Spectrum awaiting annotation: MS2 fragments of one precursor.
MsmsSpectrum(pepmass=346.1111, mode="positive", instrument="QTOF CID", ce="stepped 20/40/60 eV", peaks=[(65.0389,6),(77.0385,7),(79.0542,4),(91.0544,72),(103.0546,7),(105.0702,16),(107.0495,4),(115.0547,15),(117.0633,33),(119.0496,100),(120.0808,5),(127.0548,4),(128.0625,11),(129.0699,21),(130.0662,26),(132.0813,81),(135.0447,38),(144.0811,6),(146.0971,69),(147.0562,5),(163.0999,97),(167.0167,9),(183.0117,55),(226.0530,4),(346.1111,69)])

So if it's [M+H]+, the molecule itself is 346.1111 - 1.0073 = 345.1038 Da.
Formula: C18H19NO4S, +1.0 ppm, RDBE 10 (one of 74 candidates at 10 ppm).
Interpretation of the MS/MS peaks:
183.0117 C8H7O3S+, loss of C10H13NO
163.0999 C10H13NO+, loss of C8H7O3S
146.0971 C10H12N+, loss of C8H8O4S
132.0813 C9H10N+, loss of C9H10O4S
130.0662 C9H8N+, loss of C9H12O4S
119.0496 C8H7O+, loss of C10H13NO3S
91.0544 C7H7+, loss of C11H13NO4S; benzyl/tropylium
Matched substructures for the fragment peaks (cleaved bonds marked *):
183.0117 *S(=O)(=O)c1ccc2c(c1)CCO2
163.0999 *N1CCOC(c2ccccc2)C1
119.0496 *c1ccc2c(c1)CCO2
91.0544 *C(*)c1ccccc1
Annotation: O=S(=O)(c1ccc2c(c1)CCO2)N1CCOC(c2ccccc2)C1, C18H19NO4S
